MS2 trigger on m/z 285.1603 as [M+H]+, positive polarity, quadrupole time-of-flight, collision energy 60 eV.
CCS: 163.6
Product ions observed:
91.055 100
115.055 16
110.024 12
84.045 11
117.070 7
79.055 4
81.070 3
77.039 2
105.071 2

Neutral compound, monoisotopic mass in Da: 284.1525
Proposed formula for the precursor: C17H21N2O2+
What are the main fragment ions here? 117.070 C9H9+; 115.055 C9H7+; 110.024 C5H4NO2+; 91.055 C7H7+; 84.045 C4H6NO+; 79.055 C6H7+
Fragment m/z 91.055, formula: C7H7+
Mass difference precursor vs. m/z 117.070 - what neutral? C8H12N2O2
Peaks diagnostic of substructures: 91.055 = benzyl/tropylium; 77.039 = phenyl
What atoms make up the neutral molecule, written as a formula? C17H20N2O2
From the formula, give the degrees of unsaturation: 9
Functional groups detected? amide; benzene ring
What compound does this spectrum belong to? 5-methyl-N-[(2-phenylcyclopentyl)methyl]-1,3-oxazole-2-carboxamide
Structure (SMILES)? Cc1cnc(C(=O)NCC2CCCC2c2ccccc2)o1
